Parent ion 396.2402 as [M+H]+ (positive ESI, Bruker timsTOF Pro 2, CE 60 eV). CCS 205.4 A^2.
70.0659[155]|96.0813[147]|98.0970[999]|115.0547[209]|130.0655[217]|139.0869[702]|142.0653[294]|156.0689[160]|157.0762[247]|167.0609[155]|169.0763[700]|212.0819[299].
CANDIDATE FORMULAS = C22H29N5O2 (+2.0 ppm), C18H34FNO7 (+2.5 ppm), C21H34ClN3O2 (-2.6 ppm), C15H34N5O5P (+8.0 ppm), C22H34FNO2S (+8.8 ppm); 36 CHNOPSFCl formulas within 10 ppm
FORMULA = C22H29N5O2
GROUPS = tertiary amine; urea; benzene ring; piperidine; pyrazole
NAME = N-{1-[(oxolan-3-yl)methyl]piperidin-4-yl}-1-phenyl-1H,4H,5H,6H-pyrrolo[3,4-c]pyrazole-5-carboxamide
SMILES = O=C(NC1CCN(CC2CCOC2)CC1)N1Cc2cnn(-c3ccccc3)c2C1
